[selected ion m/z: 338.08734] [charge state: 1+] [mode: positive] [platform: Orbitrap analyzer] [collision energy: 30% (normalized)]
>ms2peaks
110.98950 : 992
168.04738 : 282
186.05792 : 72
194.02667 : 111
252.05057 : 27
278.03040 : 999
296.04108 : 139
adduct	[M+H]+
neutral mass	337.0806
precursor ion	C16H20NO3S2+
fragments	278.03040 C13H12NO2S2+; 168.04738 C8H10NOS+; 110.98950 C5H3OS+
formula	C16H19NO3S2
rdbe	8
groups	ester; amide; thiophene
smiles	c1ccc(C(=O)Nc2sc(C)c(CC)c2C(=O)OC(C)C)s1
